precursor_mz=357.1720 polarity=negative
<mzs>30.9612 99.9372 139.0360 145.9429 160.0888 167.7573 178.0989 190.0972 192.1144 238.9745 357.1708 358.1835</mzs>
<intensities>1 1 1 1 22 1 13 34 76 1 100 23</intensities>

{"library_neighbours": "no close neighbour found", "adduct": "[M-H]-", "candidate_formulas": "C19H23FN4O2 (-3.4 ppm), C9H27ClN10OS (+4.0 ppm), C14H29ClF2N4S (+6.5 ppm), C18H28ClFN2O2 (-8.5 ppm); 59 CHNOPSFCl formulas within 10 ppm", "formula": "C19H23FN4O2", "fragments": "192.1144 C10H14N3O-, 190.0972 C10H12N3O-, 178.0989 C9H12N3O-", "name": "5-[(3R,4R)-4-cyclopropyl-1-(4-fluoro-3-methylbenzoyl)pyrrolidin-3-yl]-3-(methoxymethyl)-1H-1,2,4-triazole", "smiles": "COCc1n[nH]c(C2CN(C(=O)c3ccc(F)c(C)c3)CC2C2CC2)n1", "instrument": "Bruker timsTOF Pro 2", "collision_energy": "40 eV", "ccs": "199.5"}
